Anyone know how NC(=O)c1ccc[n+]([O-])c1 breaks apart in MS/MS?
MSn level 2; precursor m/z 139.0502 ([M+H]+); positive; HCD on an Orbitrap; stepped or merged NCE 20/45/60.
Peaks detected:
strong (>30%): 139.050 [C6H7N2O2+] 79.041 [C5H5N+] 106.029 [C6H4NO+]
medium (5-30%): 78.034 [C5H4N+] 96.044 [C5H6NO+] 95.036 [C5H5NO+]
weak (<5%): 52.031 122.024 [C6H4NO2+] 105.021 [C6H3NO+] 112.039 122.047 [C6H6N2O+]
